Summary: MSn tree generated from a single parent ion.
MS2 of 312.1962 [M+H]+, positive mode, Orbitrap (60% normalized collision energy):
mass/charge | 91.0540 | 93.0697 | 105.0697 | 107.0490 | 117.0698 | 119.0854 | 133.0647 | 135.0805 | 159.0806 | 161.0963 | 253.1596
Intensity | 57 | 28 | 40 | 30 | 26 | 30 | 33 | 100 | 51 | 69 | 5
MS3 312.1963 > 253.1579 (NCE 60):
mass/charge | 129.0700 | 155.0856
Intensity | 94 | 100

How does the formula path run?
C20H26NO2+ -(C2H5NO)-> C18H21O+
FORMULA	C20H25NO2
SMILES	CC12CCC3=C4CCC(=O)C=C4CCC3C1CCC2(O)CC#N
NAME	Dienogest
